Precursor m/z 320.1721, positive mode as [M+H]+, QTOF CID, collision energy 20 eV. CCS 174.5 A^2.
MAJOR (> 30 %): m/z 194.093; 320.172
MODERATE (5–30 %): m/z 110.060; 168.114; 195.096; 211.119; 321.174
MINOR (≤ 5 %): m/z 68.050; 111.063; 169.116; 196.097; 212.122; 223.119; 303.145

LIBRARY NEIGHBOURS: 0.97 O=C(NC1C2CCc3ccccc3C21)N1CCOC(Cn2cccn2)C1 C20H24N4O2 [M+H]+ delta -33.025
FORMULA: C15H21N5O3
PRECURSOR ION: C15H22N5O3+
SMILES: Cc1noc(C)c1CNC(=O)Nc1ccnn1CC1CCOC1
